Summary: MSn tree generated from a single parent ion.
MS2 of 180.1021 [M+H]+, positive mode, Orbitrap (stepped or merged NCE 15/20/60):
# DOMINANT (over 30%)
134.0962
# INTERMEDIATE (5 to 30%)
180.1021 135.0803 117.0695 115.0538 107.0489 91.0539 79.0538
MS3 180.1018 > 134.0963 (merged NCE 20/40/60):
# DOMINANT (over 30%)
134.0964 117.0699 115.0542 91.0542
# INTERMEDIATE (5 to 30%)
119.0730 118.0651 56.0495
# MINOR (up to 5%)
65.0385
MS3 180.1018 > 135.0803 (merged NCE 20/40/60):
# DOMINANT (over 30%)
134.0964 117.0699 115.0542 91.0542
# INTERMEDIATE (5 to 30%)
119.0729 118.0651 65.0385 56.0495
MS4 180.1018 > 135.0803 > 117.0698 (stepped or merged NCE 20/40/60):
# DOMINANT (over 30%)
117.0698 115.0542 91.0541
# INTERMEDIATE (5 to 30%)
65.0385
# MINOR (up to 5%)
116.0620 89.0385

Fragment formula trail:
C10H14NO2+ -(CH2O2)-> C9H12N+
C10H14NO2+ -(CH3NO)-> C9H11O+ -(H2O)-> C9H9+
1. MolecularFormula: C10H13NO2
2. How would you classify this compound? Phenylpropanoids and polyketides > Phenylpropanoic acids
3. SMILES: CC(c1ccccc1)C(N)C(=O)O
